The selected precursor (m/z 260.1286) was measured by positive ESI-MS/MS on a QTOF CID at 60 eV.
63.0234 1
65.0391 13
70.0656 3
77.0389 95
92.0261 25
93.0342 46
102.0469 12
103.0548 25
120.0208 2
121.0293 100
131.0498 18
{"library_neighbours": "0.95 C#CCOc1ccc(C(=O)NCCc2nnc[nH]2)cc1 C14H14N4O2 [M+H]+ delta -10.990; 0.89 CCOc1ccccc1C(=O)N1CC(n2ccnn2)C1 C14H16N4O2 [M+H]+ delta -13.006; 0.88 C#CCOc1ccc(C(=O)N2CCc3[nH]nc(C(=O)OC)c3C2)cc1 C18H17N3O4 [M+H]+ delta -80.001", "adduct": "[M+H]+", "candidate_formulas": "C8H17N7OS (-0.8 ppm), C6H19FN5O3P (+1.4 ppm), C15H17NO3 (+1.9 ppm), C8H14FN7O2 (+7.8 ppm); 13 CHNOPSFCl formulas within 10 ppm", "formula": "C15H17NO3", "diagnostic_ions": "77.0389 = phenyl, 70.0656 = pyrrolinium (proline/pyrrolidine immonium)", "groups": "amide; alcohol; benzene ring; pyrrolidine; alkyne", "smiles": "c1(OCC#C)ccc(C(=O)N2CCCC2CO)cc1"}
